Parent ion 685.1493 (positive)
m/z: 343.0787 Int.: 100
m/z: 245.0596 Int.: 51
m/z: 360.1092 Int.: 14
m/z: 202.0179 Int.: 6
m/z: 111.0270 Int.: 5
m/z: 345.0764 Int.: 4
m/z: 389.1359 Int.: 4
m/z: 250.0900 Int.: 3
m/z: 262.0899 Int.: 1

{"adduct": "[2M+H]+", "formula": "C14H18N2O4S2", "fragments": "250.0900 C13H16NO2S+; 202.0179 C7H8NO4S+; 111.0270 C6H7S+", "groups": "amide, sulfonamide, furan, thiophene", "name": "N,2-dimethyl-5-(methylsulfamoyl)-N-[(3-methylthiophen-2-yl)methyl]furan-3-carboxamide", "smiles": "CNS(=O)(=O)c1cc(C(=O)N(C)Cc2sccc2C)c(C)o1", "instrument": "Bruker timsTOF Pro 2", "collision_energy": "20 eV", "ccs": "247.1"}
